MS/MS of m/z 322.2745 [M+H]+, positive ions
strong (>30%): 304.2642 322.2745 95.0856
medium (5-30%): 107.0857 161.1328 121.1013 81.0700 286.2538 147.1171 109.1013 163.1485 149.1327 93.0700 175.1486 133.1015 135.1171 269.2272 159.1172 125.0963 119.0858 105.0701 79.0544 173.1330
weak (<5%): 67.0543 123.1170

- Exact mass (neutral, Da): 321.2668
- Composition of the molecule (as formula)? C20H35NO2
- Which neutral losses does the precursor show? H2O (water) to 304.2642
- Known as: rosiptor
- Suggested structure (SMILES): C=C1CCC2C(CN)C(C3(C)CCC(O)CC3CO)CCC12C
- Instrument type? Orbitrap ID-X
- Collision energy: 30% (normalized)
